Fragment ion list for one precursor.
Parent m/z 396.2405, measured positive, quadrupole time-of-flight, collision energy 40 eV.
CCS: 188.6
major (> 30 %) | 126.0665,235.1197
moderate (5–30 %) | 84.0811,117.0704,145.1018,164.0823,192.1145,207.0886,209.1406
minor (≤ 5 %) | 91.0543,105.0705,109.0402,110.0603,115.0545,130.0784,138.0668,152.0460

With [M+H]+ as the ion type, we get M = 396.2405 - 1.0073 = 395.2332.
Got 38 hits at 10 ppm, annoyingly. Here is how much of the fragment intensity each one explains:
C19H30FN5O3 -0.1 ppm, 100%
C14H31ClFN9O +2.1 ppm, 77%
C22H29N5O2 +2.8 ppm, 100%
C19H33N5O2S -5.8 ppm, 100%
Result: C22H29N5O2 (+2.8 ppm, RDBE 11). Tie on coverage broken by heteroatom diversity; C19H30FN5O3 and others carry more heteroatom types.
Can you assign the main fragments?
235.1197 C11H15N4O2+, loss of C11H15N
209.1406 C10H17N4O+, loss of C12H13NO
207.0886 C9H11N4O2+, loss of C13H19N
192.1145 C10H14N3O+, loss of C12H16N2O
164.0823 C8H10N3O+, loss of C14H20N2O
145.1018 C11H13+, loss of C11H17N5O2
126.0665 C5H8N3O+, loss of C17H22N2O
117.0704 C9H9+, loss of C13H21N5O2
84.0811 C5H10N+, loss of C17H20N4O2; tetrahydropyridinium (piperidine type)
Putative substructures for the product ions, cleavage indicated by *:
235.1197 *C(=O)N1CCC(Nc2nccc(OC)n2)CC1
209.1406 *N1CCC(Nc2nccc(OC)n2)CC1
192.1145 *CCC(CC*)Nc1nccc(OC)n1
145.1018 *CC1(c2ccccc2C)CC1
The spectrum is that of 4-[(4-methoxypyrimidin-2-yl)amino]-N-{[1-(2-methylphenyl)cyclopropyl]methyl}piperidine-1-carboxamide, C22H29N5O2, SMILES C1CC(Nc2nccc(OC)n2)CCN1C(=O)NCC1(c2ccccc2C)CC1.
